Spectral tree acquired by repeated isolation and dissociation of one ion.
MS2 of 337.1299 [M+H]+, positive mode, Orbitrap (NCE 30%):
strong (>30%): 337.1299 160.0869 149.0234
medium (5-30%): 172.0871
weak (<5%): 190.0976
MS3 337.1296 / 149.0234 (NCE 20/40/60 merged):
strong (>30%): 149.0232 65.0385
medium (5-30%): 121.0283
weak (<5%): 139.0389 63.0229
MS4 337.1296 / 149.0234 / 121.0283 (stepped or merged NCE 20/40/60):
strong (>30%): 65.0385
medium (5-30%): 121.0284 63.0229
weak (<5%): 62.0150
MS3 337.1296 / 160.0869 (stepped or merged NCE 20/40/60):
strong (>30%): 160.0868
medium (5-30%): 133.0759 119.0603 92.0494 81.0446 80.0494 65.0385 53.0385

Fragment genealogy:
C18H17N4O3+, minus C10H12N4 gives C8H5O3+, minus CO gives C7H5O2+
C18H17N4O3+, minus C9H7NO3 gives C9H10N3+
Q: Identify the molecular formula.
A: C18H16N4O3
Q: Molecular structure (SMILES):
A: Cc1cc2ncc3c(n2n1)CCN(C(=O)c1ccc2c(c1)OCO2)C3
